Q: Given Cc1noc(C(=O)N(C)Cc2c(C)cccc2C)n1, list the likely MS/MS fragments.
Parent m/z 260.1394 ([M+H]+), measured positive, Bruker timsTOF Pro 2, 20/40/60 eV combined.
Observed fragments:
# s [>30%]
119.086
# m [5-30%]
91.055 / 104.062 / 103.055 / 77.039 / 117.070
# w [<5%]
115.055 / 154.062
